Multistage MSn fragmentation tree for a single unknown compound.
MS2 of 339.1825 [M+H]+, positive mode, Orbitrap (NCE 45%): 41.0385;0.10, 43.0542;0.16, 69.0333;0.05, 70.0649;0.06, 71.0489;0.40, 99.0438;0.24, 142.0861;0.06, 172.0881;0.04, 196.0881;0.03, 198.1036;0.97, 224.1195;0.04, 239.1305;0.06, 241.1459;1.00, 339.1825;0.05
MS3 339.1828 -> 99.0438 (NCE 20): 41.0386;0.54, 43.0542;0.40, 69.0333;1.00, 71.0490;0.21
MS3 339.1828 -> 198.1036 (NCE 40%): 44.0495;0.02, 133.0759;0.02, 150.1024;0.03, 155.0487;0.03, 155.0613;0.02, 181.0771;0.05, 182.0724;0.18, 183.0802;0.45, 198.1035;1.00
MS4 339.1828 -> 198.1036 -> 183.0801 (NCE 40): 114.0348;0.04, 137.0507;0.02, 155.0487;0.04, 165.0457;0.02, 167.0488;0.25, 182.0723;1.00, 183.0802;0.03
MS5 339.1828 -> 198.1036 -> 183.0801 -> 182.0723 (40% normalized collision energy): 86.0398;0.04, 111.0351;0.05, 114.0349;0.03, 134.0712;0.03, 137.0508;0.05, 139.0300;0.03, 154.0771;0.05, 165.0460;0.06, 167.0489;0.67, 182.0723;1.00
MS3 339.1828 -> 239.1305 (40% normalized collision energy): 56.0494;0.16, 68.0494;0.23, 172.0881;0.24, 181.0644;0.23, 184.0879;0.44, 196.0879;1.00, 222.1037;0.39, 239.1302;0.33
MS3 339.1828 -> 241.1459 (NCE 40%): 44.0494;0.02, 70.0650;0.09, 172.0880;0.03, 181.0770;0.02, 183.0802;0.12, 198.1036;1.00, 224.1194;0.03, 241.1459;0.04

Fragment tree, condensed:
C16H24FN4O3+ -(C11H17FN4O)-> C5H7O2+
C16H24FN4O3+ -(C7H11NO2)-> C9H13FN3O+ -(CH3)-> C8H10FN3O+ -(H)-> C8H9FN3O+
C16H24FN4O3+ -(C5H8O2)-> C11H16FN4O+
C16H24FN4O3+ -(C5H6O2)-> C11H18FN4O+
formula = C16H23FN4O3
smiles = CC(C)c1nc(N2CCN(C(=O)C3CCOC3)CC2)[nH]c(=O)c1F
